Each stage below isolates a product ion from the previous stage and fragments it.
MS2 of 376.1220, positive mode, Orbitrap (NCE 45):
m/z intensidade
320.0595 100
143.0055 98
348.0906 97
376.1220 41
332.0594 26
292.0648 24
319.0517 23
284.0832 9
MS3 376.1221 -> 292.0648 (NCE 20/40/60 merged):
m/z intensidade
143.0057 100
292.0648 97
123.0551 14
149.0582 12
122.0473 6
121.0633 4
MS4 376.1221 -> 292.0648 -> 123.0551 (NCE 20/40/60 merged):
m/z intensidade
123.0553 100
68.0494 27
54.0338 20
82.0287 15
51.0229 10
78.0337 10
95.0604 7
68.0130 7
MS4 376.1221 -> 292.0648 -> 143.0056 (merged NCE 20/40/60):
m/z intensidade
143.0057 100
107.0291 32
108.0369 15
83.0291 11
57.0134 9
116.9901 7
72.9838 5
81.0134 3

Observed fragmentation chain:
C19H20ClFN3O2+ -(C5H8O)-> C14H12ClFN3O+ -(C7H7N3O)-> C7H5ClF+
{"adduct": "[M+H]+", "formula": "C19H19ClFN3O2", "smiles": "CCOc1cc2ncnc(NCc3c(F)cccc3Cl)c2cc1OCC"}
